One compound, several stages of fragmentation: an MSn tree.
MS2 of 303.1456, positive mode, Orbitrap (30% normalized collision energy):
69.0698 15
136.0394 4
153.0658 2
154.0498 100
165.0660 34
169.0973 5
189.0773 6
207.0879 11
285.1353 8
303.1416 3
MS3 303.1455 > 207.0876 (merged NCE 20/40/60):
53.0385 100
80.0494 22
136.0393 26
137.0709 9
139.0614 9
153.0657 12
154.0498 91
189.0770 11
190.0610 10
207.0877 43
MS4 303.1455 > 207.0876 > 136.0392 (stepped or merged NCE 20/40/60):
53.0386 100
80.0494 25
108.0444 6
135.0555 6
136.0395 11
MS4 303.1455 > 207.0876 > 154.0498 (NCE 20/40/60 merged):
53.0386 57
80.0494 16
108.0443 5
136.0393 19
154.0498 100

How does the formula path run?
C15H19N4O3+ -(C6H8O)-> C9H11N4O2+ -(C2H5N3)-> C7H6NO2+
ADDUCT	[M+H]+
FORMULA	C15H18N4O3
SMILES	O=C(NCc1noc(C2CCCC2)n1)c1coc(C2CC2)n1
